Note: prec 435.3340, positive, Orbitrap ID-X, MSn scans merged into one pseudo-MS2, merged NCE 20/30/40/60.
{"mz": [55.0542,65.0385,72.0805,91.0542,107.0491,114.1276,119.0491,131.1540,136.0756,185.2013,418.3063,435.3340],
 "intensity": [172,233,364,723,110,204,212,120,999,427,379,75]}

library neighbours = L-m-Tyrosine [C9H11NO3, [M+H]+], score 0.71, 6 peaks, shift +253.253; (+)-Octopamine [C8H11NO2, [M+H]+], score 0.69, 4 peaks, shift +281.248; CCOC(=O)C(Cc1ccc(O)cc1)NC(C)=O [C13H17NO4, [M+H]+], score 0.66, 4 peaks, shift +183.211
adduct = [M+H]+
formula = C24H42N4O3
precursor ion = C24H43N4O3+
fragments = 418.3063 C24H40N3O3+; 185.2013 C11H25N2+; 136.0756 C8H10NO+; 119.0491 C8H7O+; 114.1276 C7H16N+; 91.0542 C7H7+; 72.0805 C4H10N+; 65.0385 C5H5+
neutral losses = H3N (ammonia) to 418.3063
rdbe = 6
class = Amino acids, peptides, and analogues
smiles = CCCC(=O)NC(Cc1ccc(O)cc1)C(=O)NCCCCCCCNCCCCN
name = Philanthotoxin-74
